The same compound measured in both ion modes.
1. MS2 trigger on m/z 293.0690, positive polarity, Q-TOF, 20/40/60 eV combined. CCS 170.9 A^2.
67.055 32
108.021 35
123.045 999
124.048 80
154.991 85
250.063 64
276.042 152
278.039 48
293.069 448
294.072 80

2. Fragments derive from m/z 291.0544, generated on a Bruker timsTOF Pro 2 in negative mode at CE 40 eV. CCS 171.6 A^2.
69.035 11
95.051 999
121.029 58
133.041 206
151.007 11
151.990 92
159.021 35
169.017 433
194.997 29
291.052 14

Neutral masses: 292.0617 from 293.0690 as [M+H]+, 292.0617 from 291.0544 as [M-H]-.
Neutral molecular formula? C14H13ClN2O3. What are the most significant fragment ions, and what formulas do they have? from the [M+H]+ precursor, 276.042 C14H11ClNO3+, 250.063 C13H13ClNO2+, 123.045 C7H7O2+, 67.055 C5H7+. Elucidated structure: o1c(CC)ccc1C(=O)Nc1ccc(C(N)=O)c(Cl)c1.
